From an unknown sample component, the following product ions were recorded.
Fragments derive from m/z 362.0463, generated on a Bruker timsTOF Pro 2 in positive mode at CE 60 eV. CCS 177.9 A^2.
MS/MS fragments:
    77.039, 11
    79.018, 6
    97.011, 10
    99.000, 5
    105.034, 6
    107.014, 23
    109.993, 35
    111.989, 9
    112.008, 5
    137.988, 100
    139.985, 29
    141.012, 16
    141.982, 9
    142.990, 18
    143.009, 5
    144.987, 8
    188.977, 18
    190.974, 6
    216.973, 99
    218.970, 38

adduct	[M+H]+
formula	C14H16ClNO6S
smiles	CS(=O)(=O)c1ccc(Cl)c(C(=O)N2CCOC(CC(=O)O)C2)c1
name	2-[4-(2-chloro-5-methanesulfonylbenzoyl)morpholin-2-yl]acetic acid
